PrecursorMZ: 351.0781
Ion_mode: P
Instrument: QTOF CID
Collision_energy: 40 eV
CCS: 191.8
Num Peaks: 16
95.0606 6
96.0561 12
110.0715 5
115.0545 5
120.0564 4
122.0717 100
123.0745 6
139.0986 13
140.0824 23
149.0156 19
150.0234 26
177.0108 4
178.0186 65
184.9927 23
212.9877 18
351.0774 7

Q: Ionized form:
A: [M+H]+
Q: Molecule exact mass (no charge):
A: 350.0701
Q: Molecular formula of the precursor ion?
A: C16H17Cl2N4O+
Q: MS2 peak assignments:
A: 212.9877 C10H7Cl2O+; 184.9927 C9H7Cl2+; 150.0234 C9H7Cl+; 149.0156 C9H6Cl+; 122.0717 C6H8N3+
Q: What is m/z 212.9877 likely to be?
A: C10H7Cl2O+
Q: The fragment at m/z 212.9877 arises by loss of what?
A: C6H10N4
Q: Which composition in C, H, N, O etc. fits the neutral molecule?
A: C16H16Cl2N4O
Q: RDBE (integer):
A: 10
Q: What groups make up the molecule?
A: amide, benzene ring, aryl chloride
Q: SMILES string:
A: O=C(NC1CCc2ncnn2C1)C1CC1c1cc(Cl)cc(Cl)c1
